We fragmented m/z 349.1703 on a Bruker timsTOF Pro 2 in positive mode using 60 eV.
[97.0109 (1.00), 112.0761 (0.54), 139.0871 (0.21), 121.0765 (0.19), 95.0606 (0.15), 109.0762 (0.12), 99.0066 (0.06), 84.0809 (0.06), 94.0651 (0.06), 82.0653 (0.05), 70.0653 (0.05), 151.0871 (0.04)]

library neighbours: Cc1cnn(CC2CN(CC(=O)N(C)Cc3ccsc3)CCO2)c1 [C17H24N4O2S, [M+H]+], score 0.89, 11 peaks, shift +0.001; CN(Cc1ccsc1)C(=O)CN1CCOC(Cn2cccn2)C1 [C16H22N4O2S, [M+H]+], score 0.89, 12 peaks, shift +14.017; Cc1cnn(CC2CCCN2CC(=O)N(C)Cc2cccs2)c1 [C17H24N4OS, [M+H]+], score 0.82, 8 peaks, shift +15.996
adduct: [M+H]+
formula: C17H24N4O2S
fragments: 139.0871 C7H11N2O+; 121.0765 C7H9N2+; 112.0761 C6H10NO+; 97.0109 C5H5S+; 95.0606 C5H7N2+
smiles: Cc1cnn(CC2CN(CC(=O)N(C)Cc3cccs3)CCO2)c1
